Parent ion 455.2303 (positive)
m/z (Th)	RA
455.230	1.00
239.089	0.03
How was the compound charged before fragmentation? [M+H]+. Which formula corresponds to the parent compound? C25H26N8O. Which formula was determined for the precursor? C25H27N8O+. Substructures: amide; benzene ring; pyridine; imidazole; pyrazole. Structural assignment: CCc1cc(C(N)=O)ccc1-n1nc(C(C)C)c2c(-n3cnc(-c4cnn(C)c4)c3)ccnc21. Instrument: Orbitrap ID-X. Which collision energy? NCE 20%.
